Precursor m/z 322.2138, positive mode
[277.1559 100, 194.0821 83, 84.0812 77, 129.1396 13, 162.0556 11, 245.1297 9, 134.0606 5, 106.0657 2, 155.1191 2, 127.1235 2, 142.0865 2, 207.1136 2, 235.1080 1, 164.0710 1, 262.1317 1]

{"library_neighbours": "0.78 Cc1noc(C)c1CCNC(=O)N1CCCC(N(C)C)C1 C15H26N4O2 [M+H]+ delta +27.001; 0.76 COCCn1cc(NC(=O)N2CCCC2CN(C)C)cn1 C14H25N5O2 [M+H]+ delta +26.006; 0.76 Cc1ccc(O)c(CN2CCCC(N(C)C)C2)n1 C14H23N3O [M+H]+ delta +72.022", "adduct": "[M+H]+", "candidate_formulas": "C16H32ClNO3 (-1.7 ppm), C17H27N3O3 (+4.0 ppm), C14H31N3O3S (-6.5 ppm), C12H25F2N7O (-7.3 ppm), C10H24FN9O2 (+8.8 ppm); 16 CHNOPSFCl formulas within 10 ppm", "formula": "C17H27N3O3", "fragments": "277.1559 C15H21N2O3+; 194.0821 C10H12NO3+; 84.0812 C5H10N+", "rdbe": "6", "name": "methyl 5-{2-[(dimethylamino)methyl]pyrrolidine-1-carbonyl}-2-ethyl-4-methyl-1H-pyrrole-3-carboxylate", "smiles": "CCc1[nH]c(C(=O)N2CCCC2CN(C)C)c(C)c1C(=O)OC", "instrument": "Bruker timsTOF Pro 2", "collision_energy": "40 eV", "ccs": "183.4"}
